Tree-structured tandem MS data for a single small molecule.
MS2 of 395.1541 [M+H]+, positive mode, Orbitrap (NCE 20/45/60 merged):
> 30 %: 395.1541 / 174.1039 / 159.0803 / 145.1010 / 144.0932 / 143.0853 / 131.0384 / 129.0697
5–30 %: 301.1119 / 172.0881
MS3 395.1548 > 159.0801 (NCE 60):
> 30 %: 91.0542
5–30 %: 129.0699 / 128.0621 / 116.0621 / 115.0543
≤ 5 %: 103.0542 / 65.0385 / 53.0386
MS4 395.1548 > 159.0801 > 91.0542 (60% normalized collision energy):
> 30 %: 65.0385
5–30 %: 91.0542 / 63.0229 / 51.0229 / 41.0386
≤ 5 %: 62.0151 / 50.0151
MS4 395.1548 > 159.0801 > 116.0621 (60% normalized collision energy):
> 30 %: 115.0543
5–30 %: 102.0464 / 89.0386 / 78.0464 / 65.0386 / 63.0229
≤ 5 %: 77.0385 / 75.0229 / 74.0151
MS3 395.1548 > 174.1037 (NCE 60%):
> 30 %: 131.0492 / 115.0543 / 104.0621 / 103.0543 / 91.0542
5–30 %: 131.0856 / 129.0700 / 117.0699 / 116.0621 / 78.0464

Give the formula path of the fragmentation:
C21H23N4O2S+ -(C10H12N4OS)-> C11H11O+ -(C4H4O)-> C7H7+
C21H23N4O2S+ -(C10H12N4OS)-> C11H11O+ -(C2H3O)-> C9H8+
C21H23N4O2S+ -(C9H9N4OS)-> C12H14O+
FORMULA: C21H22N4O2S
NAME: 2-{[4-amino-5-(phenoxymethyl)-4H-1,2,4-triazol-3-yl]sulfanyl}-1-(5,6,7,8-tetrahydro-2-naphthalenyl)ethanone
SMILES: c1cccc(OCc2nnc(SCC(=O)c3ccc4c(c3)CCCC4)n2N)c1
